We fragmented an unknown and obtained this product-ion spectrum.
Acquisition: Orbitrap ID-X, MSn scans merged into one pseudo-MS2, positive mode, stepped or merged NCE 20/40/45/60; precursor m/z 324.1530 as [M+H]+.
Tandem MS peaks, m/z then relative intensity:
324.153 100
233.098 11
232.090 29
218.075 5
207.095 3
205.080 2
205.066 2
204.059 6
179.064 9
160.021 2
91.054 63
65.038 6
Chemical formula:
C19H21N3S
Give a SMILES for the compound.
CCN(Cc1ccccc1)c1ncnc2sc3c(c12)CCCC3
